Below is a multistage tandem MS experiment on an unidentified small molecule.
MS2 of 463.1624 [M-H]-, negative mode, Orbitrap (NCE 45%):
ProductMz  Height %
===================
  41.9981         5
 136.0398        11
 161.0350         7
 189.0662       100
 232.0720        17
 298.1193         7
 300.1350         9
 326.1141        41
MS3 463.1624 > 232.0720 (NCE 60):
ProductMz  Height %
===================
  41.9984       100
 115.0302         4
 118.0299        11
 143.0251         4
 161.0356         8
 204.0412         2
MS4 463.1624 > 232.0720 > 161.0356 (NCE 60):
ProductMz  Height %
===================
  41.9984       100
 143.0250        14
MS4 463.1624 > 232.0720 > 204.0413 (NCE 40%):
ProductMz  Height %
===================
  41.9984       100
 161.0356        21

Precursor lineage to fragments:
C24H23N4O6- -(C13H13NO3)-> C11H10N3O3- -(C3H5NO)-> C8H5N2O2-
C24H23N4O6- -(C13H13NO3)-> C11H10N3O3- -(C2H4)-> C9H6N3O3-
Question: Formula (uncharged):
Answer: C24H24N4O6
Question: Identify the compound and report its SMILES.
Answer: CCn1c(=O)[nH]c2cc(C(=O)N3CCC(C(=O)Nc4ccc5c(c4)OCO5)CC3)ccc2c1=O
